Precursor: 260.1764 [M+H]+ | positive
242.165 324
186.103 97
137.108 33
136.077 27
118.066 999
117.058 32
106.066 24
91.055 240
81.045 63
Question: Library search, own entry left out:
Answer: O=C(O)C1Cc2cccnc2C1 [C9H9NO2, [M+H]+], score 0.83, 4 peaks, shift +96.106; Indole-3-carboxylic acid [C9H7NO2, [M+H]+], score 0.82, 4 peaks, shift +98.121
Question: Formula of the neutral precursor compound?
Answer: C15H21N3O
Question: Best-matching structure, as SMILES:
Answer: CC(C)Cn1cc(CNc2cccc(CO)c2)cn1
Question: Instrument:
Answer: Bruker timsTOF Pro 2
Question: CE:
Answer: stepped 20/40/60 eV
Question: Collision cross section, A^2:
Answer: 163.8
